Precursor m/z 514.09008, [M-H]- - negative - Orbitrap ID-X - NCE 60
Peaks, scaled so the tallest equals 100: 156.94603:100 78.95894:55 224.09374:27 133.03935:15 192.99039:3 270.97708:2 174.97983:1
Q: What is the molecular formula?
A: C18H23N5O9P2
Q: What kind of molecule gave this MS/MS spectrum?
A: Purine nucleotides / Purine ribonucleotides
Q: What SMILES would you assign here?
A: O=P(O)(O)CP(=O)(O)OCC1OC(n2cnc3c(NCc4ccccc4)ncnc32)C(O)C1O
